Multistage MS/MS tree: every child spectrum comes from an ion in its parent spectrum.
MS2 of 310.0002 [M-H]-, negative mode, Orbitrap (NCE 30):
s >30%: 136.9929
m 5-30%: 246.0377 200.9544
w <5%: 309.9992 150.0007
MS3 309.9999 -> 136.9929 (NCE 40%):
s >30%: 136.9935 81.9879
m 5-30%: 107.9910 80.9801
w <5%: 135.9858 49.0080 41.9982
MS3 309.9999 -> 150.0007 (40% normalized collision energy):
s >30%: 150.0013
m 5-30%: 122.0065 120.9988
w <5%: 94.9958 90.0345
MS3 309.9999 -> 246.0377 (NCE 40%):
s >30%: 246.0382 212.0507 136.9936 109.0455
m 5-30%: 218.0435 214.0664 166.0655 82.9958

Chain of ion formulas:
C13H9FNO3S2- -(O2S)-> C13H9FNOS-
1. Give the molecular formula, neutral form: C13H10FNO3S2
2. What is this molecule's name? 1-(3-fluorobenzyl)-1H-thieno[3,2-c][1,2]thiazin-4(3H)-one 2,2-dioxide
3. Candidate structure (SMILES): c1cc2c(s1)C(=O)CS(=O)(=O)N2Cc1cccc(F)c1
